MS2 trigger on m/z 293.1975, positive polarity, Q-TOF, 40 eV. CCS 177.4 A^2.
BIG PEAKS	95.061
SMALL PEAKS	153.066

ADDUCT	[M+H]+
FORMULA	C15H24N4O2
SMILES	Cn1ccnc1COCC(=O)NC1CCC2(CC1)CC2N
